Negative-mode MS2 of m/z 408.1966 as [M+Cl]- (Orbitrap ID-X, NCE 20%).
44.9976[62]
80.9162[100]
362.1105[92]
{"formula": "C20H28FN5O"}
